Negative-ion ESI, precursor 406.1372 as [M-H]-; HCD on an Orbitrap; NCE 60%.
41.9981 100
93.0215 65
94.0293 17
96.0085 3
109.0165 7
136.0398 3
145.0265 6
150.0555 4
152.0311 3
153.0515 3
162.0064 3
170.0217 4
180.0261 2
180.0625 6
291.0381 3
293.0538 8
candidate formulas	C17H29NO6S2 (+2.1 ppm), C20H20F3N3O3 (-2.9 ppm), C10H24ClF2N9O2S (+3.6 ppm), C13H20F3N9OS (-4.6 ppm); 76 CHNOPSFCl formulas within 5 ppm
formula	C20H20F3N3O3
diagnostic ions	41.9981 = cyanate
groups	amide; lactam; benzene ring; pyridine; piperazine; trifluoromethyl
smiles	CC(C)Oc1cncc(C(=O)N2CCNC(=O)C2c2ccc(C(F)(F)F)cc2)c1
